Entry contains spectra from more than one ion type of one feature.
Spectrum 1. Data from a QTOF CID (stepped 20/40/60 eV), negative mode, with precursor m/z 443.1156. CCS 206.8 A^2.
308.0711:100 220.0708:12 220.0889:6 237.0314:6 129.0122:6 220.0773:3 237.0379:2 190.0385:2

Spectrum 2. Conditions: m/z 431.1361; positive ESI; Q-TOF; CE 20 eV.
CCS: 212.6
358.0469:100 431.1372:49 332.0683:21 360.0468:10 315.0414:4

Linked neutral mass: 408.1462 from 443.1156 as [M+Cl]-, 408.1469 from 431.1361 as [M+Na]+
FORMULA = C18H24N4O5S
FRAGMENTS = from the [M+Cl]- precursor, 308.0711 C13H14N3O4S-; 129.0122 C4H5N2OS-
SMILES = COc1cc(OC)cc(-c2nnc(SC(C)C(=O)NC(=O)NC(C)(C)C)o2)c1
